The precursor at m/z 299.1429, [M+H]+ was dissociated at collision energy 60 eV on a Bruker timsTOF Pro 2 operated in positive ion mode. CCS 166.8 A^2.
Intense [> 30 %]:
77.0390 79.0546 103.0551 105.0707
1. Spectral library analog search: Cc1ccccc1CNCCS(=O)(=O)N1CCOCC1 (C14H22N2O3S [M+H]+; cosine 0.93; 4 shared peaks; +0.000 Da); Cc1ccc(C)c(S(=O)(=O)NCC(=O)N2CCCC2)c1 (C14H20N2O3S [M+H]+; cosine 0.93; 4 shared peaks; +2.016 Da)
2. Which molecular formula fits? C14H22N2O3S
3. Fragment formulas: 105.0707 C8H9+; 103.0551 C8H7+; 77.0390 C6H5+
4. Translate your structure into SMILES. CCNC(=O)CN(CC)S(=O)(=O)c1ccc(C)cc1C
